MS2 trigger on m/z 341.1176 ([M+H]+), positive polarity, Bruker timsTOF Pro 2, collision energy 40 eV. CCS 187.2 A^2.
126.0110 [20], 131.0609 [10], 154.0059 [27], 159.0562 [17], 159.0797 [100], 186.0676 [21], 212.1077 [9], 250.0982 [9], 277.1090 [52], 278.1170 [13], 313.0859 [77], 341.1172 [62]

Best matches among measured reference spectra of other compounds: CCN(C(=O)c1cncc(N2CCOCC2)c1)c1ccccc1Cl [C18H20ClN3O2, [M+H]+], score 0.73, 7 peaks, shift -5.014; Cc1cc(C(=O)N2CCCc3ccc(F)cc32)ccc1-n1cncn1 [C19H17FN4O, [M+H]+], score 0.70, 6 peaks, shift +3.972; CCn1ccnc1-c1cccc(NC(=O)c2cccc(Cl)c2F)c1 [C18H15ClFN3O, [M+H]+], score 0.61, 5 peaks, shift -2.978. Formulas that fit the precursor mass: C18H17ClN4O (+3.6 ppm), C13H22FO7P (+4.7 ppm), C15H17FN2O6 (+9.6 ppm); 81 CHNOPSFCl formulas within 10 ppm. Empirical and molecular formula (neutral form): C18H17ClN4O. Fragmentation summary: 313.0859 C16H14ClN4O+, 278.1170 C16H14N4O+, 277.1090 C16H13N4O+, 154.0059 C7H5ClNO+, 126.0110 C6H5ClN+. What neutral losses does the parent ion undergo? C2H4 (ethylene) to 313.0859. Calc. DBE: 12. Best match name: N-(2-chlorophenyl)-N-ethyl-3-methyl-4-(1H-1,2,4-triazol-1-yl)benzamide. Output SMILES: CCN(C(=O)c1ccc(-n2cncn2)c(C)c1)c1ccccc1Cl.
